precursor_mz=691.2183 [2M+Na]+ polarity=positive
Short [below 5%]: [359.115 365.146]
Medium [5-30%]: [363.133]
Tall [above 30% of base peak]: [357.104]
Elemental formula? C14H17F3N2O4
Instrument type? Bruker timsTOF Pro 2
Energy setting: 40 eV
CCS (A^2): 251.6
